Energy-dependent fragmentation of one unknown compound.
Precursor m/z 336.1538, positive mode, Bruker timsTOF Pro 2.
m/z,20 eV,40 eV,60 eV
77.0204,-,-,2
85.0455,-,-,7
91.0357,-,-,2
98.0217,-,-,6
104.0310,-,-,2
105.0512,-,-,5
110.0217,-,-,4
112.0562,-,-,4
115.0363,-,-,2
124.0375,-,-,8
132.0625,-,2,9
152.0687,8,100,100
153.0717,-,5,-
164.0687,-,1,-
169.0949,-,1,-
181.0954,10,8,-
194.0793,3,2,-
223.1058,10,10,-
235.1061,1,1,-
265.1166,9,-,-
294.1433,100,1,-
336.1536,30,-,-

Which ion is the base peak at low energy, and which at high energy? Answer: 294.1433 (C12H19F3N3O2+) and 152.0687 (C6H9F3N+), respectively.
Adduct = [M+H]+
Fragments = 294.1433 C12H19F3N3O2+, 223.1058 C9H14F3N2O+, 181.0954 C7H12F3N2+, 152.0687 C6H9F3N+
Formula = C14H20F3N3O3
Smiles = CC(=O)N1CC(C(=O)NC2CCC(C(F)(F)F)N(C(C)=O)C2)C1
